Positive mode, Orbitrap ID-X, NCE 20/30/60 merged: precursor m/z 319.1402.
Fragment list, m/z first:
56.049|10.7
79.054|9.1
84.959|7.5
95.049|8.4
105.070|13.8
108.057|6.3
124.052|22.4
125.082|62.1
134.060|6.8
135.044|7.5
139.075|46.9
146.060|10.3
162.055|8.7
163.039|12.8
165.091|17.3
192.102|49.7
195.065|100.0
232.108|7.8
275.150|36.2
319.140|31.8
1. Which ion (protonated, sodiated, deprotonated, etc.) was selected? [M+H]+
2. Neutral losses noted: CO2 (carbon dioxide) to 275.150
3. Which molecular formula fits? C15H18N4O4
4. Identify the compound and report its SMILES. n1cnc2n1CCN(C(C(=O)O)c1cc(OC)cc(OC)c1)C2
